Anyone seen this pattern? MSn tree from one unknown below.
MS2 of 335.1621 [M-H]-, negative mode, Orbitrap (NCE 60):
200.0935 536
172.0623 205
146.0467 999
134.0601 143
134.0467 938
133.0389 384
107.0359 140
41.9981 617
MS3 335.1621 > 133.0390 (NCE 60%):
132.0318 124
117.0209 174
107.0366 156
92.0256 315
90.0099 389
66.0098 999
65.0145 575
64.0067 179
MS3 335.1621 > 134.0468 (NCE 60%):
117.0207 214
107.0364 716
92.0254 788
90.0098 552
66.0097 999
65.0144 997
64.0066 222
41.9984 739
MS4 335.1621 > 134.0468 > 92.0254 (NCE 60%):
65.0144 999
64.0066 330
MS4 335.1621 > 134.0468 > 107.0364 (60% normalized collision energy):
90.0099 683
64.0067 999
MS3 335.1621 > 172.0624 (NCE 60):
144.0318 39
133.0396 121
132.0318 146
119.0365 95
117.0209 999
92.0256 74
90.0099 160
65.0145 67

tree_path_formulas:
C18H19N6O- -(C13H16NO)-> C5H3N5-
C18H19N6O- -(C13H15NO)-> C5H4N5- -(CH2N2)-> C4H2N3-
C18H19N6O- -(C13H15NO)-> C5H4N5- -(CHN)-> C4H3N4-
C18H19N6O- -(C10H13NO)-> C8H6N5-
FORMULA: C18H20N6O
SMILES: Cc1ccccc1C(=O)NC1CCN(c2ncnc3nc[nH]c23)CC1
